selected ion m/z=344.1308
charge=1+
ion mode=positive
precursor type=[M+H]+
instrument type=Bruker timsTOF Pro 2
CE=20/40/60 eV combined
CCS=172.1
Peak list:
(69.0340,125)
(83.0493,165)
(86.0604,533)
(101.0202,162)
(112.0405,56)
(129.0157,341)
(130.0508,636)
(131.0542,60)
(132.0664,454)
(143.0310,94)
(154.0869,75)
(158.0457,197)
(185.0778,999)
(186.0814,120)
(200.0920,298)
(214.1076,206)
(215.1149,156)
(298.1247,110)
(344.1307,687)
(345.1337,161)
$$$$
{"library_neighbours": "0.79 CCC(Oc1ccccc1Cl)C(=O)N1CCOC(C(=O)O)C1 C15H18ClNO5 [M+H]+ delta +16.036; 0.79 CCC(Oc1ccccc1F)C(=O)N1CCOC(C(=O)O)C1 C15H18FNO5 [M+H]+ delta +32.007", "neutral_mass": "343.1231", "candidate_formulas": "C16H19F2NO5 (+1.1 ppm), C14H21F4NO2S (+1.8 ppm), C10H23FN5O3PS (-2.3 ppm), C9H22FN7O2S2 (-7.3 ppm); 64 CHNOPSFCl formulas within 10 ppm", "formula": "C16H19F2NO5", "fragments": "214.1076 C10H16NO4+; 200.0920 C9H14NO4+; 185.0778 C10H11F2O+; 132.0664 C5H10NO3+; 130.0508 C5H8NO3+; 129.0157 C6H3F2O+; 86.0604 C4H8NO+; 83.0493 C5H7O+", "smiles": "Fc1cc(F)ccc1OC(C(=O)N1CCOC(C(=O)O)C1)C(C)C"}
